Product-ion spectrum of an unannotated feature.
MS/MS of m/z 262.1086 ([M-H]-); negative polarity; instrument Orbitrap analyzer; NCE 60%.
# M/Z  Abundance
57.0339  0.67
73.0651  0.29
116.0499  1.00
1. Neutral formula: C14H17NO4
2. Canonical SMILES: c1ccc2c(c1)C(C(=O)O)N(C(=O)OC(C)(C)C)C2
